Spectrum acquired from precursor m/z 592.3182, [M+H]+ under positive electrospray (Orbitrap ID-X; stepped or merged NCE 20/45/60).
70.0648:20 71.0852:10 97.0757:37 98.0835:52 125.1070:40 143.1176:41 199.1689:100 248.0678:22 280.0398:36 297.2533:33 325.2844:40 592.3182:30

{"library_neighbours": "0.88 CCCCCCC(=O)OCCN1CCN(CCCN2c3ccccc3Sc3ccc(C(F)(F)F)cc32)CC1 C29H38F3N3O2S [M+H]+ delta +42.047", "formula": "C32H44F3N3O2S", "fragments": "325.2844 C19H37N2O2+; 199.1689 C12H23O2+; 143.1176 C7H15N2O+; 125.1070 C7H13N2+; 98.0835 C5H10N2+", "class": "Organoheterocyclic compounds > Benzothiazines > Phenothiazines", "groups": "ester; tertiary amine; aniline nitrogen; benzene ring; piperazine; trifluoromethyl; long alkyl chain", "name": "Fluphenazine decanoate", "smiles": "CCCCCCCCCC(=O)OCCN1CCN(CCCN2c3ccccc3Sc3ccc(C(F)(F)F)cc32)CC1"}
